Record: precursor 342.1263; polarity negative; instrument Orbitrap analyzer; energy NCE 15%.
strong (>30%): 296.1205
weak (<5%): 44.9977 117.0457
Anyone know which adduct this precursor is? [M+HCOO]-. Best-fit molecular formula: C17H16FN3O. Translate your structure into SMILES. c1cccc2c1cnn2CC(C)C(=O)Nc1ccc(F)cc1.
